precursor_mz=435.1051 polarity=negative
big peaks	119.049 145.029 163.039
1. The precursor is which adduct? [M+Cl]-
2. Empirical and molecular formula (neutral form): C18H24O10
3. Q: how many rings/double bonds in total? 7
4. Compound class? Lipids and lipid-like molecules / Glycerolipids
5. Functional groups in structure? ester; phenol; alcohol; glycoside; benzene ring
6. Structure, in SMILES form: O=C(C=Cc1ccc(O)cc1)OCC(O)COC1OC(CO)C(O)C(O)C1O
7. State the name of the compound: Regaloside A
8. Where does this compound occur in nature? Lilium brownii, Lilium auratum, Fritillaria camschatcensis, Lilium tenuifolium and others
9. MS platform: Orbitrap ID-X
10. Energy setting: 60% (normalized)
